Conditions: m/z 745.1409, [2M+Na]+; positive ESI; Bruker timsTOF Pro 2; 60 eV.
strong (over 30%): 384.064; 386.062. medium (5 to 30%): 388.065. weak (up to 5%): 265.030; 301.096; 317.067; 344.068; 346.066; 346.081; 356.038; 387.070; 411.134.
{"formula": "C15H20ClNO5S", "rdbe": "6"}
